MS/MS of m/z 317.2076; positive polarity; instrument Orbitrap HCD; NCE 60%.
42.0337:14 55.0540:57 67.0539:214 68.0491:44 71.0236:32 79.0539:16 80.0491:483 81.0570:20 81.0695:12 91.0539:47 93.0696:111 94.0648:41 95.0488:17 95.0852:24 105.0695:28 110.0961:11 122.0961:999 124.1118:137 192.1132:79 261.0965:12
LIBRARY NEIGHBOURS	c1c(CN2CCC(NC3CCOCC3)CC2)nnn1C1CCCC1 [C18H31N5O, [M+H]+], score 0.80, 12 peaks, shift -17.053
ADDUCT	[M+H]+
NEUTRAL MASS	316.2012
FORMULA	C16H24N6O
FRAGMENTS	122.0961 C8H12N+; 80.0491 C5H6N+; 67.0539 C5H7+
SMILES	CC(C)(C)c1cn(C2CC3CCC(C2)N3Cc2nnco2)nn1
